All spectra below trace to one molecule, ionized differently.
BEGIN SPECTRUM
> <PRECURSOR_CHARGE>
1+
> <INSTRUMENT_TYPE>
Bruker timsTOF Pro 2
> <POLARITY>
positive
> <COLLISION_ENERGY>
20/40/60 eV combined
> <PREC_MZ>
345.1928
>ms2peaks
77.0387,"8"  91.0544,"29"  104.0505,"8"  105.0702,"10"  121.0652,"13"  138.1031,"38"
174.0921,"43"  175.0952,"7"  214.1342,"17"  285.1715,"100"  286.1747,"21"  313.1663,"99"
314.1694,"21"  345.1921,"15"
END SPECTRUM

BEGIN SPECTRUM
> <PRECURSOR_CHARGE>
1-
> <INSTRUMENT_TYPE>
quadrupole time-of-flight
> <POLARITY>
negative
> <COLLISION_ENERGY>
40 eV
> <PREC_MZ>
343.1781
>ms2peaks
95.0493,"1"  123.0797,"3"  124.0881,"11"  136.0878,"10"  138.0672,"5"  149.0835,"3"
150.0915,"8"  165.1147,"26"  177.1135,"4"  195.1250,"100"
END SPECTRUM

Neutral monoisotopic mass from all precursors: 344.1855 from 345.1928 as [M+H]+; 344.1854 from 343.1781 as [M-H]-.
Formula: C18H24N4O3
Fragments: from the [M+H]+ precursor, 313.1663 C17H21N4O2+; 285.1715 C16H21N4O+; 174.0921 C11H12NO+; 138.1031 C7H12N3+; 91.0544 C7H7+
Smiles: CCCc1n[nH]c(C2CN(C(=O)C(OC)c3ccccc3)CCO2)n1
